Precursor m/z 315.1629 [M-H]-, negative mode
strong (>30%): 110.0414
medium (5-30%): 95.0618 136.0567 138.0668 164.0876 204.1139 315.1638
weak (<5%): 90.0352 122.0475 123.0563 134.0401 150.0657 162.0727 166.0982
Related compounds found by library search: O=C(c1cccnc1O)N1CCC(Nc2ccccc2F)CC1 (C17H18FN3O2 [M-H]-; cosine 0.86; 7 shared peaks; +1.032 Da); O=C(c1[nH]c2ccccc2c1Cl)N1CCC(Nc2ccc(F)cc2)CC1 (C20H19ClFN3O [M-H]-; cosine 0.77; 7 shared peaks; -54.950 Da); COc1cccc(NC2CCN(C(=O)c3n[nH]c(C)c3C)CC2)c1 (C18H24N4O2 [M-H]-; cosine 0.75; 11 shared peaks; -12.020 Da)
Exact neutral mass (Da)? 316.1699
Which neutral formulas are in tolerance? C17H21FN4O (+0.7 ppm), C16H28O4S (-2.1 ppm), C14H27F3O2S (+5.7 ppm), C17H24N4S (-6.3 ppm), C10H26FN4O4P (+8.2 ppm); 27 CHNOPSFCl formulas within 10 ppm
Assigned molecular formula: C17H21FN4O
Best-matching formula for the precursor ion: C17H20FN4O-
Compound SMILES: Cc1[nH]nc(C(=O)N2CCC(Nc3ccc(F)cc3)CC2)c1C
MS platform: Bruker timsTOF Pro 2
Collision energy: 40 eV
CCS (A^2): 179.7
